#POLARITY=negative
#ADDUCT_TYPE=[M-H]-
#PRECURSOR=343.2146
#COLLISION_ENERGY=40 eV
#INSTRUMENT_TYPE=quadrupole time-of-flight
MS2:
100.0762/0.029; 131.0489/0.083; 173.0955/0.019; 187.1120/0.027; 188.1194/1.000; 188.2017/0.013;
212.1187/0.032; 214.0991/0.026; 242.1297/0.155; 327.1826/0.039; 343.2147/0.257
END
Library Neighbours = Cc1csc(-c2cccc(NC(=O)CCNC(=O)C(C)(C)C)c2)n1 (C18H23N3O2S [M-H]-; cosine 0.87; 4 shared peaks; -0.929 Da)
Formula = C19H28N4O2
Groups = amide, benzene ring, imidazole
Smiles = c1c(NC(=O)CCNC(=O)C(C)(C)C)ccc2[nH]c(C(C)(C)C)nc12
